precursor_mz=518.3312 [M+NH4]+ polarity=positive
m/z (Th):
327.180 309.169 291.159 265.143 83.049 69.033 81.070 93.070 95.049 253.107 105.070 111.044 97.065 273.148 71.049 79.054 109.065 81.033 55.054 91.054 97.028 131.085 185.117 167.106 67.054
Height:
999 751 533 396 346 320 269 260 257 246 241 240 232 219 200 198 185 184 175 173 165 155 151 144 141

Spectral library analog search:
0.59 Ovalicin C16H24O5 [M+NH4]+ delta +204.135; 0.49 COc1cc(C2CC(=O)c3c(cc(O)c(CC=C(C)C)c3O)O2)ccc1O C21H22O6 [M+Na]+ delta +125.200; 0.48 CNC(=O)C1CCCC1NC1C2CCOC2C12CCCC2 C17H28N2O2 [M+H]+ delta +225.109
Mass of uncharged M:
500.2985
Neutral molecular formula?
C26H44O9
Major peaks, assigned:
327.180 C17H27O6+; 309.169 C17H25O5+; 291.159 C17H23O4+; 265.143 C15H21O4+; 93.070 C7H9+; 83.049 C5H7O+; 81.070 C6H9+; 69.033 C4H5O+
Annotation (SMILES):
CC(=CC(=O)OCCCCCCCCC(=O)O)CC1OCC(CC2OC2C(C)C(C)O)C(O)C1O
Exam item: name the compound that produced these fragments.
Mupirocin
Where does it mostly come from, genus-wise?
Pseudomonas
Instrument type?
Orbitrap ID-X, MSn scans merged into one pseudo-MS2
Which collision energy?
stepped or merged NCE 15/20/40/60
